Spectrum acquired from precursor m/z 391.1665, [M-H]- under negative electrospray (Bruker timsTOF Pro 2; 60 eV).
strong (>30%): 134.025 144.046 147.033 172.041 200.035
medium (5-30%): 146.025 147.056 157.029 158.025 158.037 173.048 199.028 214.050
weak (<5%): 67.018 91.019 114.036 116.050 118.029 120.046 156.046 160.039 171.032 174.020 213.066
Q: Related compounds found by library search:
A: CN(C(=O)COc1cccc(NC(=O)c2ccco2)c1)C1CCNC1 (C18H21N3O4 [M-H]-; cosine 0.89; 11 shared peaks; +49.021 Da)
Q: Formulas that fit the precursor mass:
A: C23H24N2O4 (+0.4 ppm), C15H28N4O6S (+2.1 ppm), C24H20N6 (-3.0 ppm); 110 CHNOPSFCl formulas within 10 ppm
Q: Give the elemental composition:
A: C23H24N2O4
Q: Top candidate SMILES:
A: CN(C(=O)COc1cccc(NC(=O)c2ccco2)c1)C(C)(C)c1ccccc1
